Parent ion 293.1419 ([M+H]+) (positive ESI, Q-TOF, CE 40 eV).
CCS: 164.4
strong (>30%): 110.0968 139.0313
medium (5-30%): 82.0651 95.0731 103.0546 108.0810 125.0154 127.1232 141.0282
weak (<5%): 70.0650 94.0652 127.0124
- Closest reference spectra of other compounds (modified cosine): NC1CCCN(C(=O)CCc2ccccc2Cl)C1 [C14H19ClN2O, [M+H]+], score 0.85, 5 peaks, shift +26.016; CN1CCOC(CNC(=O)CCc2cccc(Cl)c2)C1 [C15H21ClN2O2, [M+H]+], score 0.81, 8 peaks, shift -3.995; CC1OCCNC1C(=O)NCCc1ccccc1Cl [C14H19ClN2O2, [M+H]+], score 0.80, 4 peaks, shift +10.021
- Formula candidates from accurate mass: C11H18F2N4O3 (-0.3 ppm), C16H21ClN2O (+1.3 ppm), C12H22FN2O3P (-2.0 ppm); 25 CHNOPSFCl formulas within 10 ppm
- What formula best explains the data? C16H21ClN2O
- Major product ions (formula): 139.0313 C8H8Cl+, 110.0968 C7H12N+, 103.0546 C8H7+
- Which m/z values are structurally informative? 125.0154 = chlorobenzyl, 70.0650 = pyrrolinium (proline/pyrrolidine immonium)
- Best-matching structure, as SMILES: O=C(CCc1ccccc1Cl)NC1CCN(C2CC2)C1
- Putative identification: 3-(2-chlorophenyl)-N-(1-cyclopropylpyrrolidin-3-yl)propanamide
